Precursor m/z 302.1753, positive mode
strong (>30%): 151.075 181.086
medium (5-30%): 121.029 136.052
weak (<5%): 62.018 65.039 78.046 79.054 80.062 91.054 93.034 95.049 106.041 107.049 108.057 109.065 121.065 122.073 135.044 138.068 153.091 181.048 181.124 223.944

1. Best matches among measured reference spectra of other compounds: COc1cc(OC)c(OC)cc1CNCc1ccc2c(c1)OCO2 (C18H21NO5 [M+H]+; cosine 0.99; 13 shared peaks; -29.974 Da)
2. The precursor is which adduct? [M+H]+
3. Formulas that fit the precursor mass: C18H23NO3 (+0.8 ppm), C13H26F3NOS (-2.3 ppm), C13H24ClN5O (+3.6 ppm); 10 CHNOPSFCl formulas within 5 ppm
4. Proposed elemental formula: C18H23NO3
5. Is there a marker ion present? 107.049 = hydroxybenzyl; 91.054 = benzyl/tropylium
6. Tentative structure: COc1cc(OC)c(OC)cc1CNC(C)c1ccccc1
7. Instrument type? Orbitrap ID-X
8. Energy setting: NCE 15/20/60 merged
